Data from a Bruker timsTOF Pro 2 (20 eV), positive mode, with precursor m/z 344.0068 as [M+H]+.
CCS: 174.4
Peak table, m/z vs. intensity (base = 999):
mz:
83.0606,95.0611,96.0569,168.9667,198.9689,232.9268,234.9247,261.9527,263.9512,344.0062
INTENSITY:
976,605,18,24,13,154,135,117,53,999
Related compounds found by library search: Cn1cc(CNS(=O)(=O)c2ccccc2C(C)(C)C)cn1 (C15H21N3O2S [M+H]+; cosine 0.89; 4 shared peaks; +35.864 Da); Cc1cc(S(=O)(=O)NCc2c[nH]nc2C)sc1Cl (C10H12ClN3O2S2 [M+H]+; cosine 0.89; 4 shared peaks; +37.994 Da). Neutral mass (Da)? 342.9990. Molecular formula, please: C12H14BrN3O2S. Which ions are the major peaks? 261.9527 C8H9BrNO2S+, 232.9268 C7H6BrO2S+, 95.0611 C5H7N2+, 83.0606 C4H7N2+. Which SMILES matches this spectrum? c1cc(Br)c(S(=O)(=O)NCc2cnn(C)c2)cc1C.
